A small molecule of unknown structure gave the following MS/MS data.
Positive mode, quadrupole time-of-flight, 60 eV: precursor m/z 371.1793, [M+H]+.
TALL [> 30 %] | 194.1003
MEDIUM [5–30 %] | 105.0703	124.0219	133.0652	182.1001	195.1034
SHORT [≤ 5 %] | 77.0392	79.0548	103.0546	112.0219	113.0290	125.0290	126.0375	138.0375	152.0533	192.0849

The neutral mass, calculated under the [M+H]+ assumption, is 371.1793 - 1.0073 = 370.1720 Da.
Accurate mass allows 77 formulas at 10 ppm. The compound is C21H26N2O2S (+1.4 ppm, 10 rings plus double bonds).
So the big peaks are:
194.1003 C11H16NS+, loss of C10H11NO2
182.1001 C10H16NS+, loss of C11H11NO2
133.0652 C9H9O+, loss of C12H18N2OS
124.0219 C6H6NS+, loss of C15H21NO2
105.0703 C8H9+, loss of C13H18N2O2S
Cleaved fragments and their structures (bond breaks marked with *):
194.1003 *CCc1nc(C2CCCCC2)cs1
182.1001 *Cc1nc(C2CCCCC2)cs1
133.0652 *C1CCOc2ccccc21
Correct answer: O=C(NCCc1nc(C2CCCCC2)cs1)C1CCOc2ccccc21 with formula C21H26N2O2S
Some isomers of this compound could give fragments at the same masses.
